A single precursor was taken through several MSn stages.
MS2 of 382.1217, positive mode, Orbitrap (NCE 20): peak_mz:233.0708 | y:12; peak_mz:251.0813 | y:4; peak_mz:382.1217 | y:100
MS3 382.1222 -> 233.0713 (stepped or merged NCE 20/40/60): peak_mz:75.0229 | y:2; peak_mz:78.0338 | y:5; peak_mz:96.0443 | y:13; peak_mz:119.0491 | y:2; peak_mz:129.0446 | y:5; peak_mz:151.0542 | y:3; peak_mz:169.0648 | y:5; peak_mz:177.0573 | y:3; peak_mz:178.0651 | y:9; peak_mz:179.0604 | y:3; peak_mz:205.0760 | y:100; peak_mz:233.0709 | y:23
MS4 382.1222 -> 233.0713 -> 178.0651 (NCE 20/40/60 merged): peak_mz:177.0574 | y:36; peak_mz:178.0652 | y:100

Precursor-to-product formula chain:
C20H20N3O3S+ -(C5H11NO2S)-> C15H9N2O+ -(C2HNO)-> C13H8N+
Precursor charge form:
[M+H]+
Q: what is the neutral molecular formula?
C20H19N3O3S
So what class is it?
Organic acids and derivatives > Carboxylic acids and derivatives > Amino acids, peptides, and analogues
Can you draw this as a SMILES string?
CSCCC(NC(=O)c1cc(-c2ccccn2)nc2ccccc12)C(=O)O
